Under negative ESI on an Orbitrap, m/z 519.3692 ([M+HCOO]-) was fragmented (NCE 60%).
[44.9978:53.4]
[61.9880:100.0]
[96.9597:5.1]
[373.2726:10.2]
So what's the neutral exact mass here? 474.3709
Formulas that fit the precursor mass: C30H50O4 (+0.2 ppm), C23H50N6O2S (-1.3 ppm), C21H44F2N10 (-1.8 ppm), C23H47F5N4 (-2.3 ppm), C28H55FS2 (-4.1 ppm); 13 CHNOPSFCl formulas within 5 ppm
Formula: C30H50O4
Chemotaxonomic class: Prenol lipids / Triterpenoids
Suggested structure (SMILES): CC(C)(O)C=CCC(C)(O)C1C(O)CC2(C)C3CCC4C(C)(C)C(=O)CCC4(C)C3CCC12C
